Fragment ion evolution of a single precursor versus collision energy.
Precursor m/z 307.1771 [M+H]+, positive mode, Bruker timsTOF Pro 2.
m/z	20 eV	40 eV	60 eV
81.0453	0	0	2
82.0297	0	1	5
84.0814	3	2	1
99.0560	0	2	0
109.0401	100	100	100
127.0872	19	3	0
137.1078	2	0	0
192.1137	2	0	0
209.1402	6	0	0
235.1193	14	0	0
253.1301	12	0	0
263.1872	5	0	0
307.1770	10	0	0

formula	C15H22N4O3
smiles	C1CC(NC(=O)c2cnn(C)c2)CCN1C(=O)OCC1CC1
